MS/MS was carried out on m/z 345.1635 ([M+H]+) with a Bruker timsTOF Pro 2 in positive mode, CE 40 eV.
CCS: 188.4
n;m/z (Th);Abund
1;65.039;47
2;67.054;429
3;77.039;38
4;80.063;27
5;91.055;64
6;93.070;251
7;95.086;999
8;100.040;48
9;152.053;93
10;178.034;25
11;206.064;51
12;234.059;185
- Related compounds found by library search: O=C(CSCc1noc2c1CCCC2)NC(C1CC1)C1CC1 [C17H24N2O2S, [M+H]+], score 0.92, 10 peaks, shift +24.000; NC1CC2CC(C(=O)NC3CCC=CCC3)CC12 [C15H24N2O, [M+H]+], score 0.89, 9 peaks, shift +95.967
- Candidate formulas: C19H24N2O2S (+1.1 ppm), C10H21N10O2P (-7.1 ppm), C15H20N8S (+8.9 ppm); 62 CHNOPSFCl formulas within 10 ppm
- What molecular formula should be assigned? C19H24N2O2S
- Fragmentation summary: 234.059 C12H12NO2S+; 152.053 C8H10NS+; 95.086 C7H11+; 93.070 C7H9+; 67.054 C5H7+
- Are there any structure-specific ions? 77.039 = phenyl
- SMILES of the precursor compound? O=C(CCC(=O)N1CCSc2ccccc21)NC(C1CC1)C1CC1
